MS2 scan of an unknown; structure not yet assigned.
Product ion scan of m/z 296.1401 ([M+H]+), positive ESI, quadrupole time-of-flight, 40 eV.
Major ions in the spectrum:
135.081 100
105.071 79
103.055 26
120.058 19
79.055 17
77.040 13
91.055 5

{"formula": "C17H17N3O2", "smiles": "COc1ccc(CCNc2nc3ccccc3c(=O)[nH]2)cc1"}
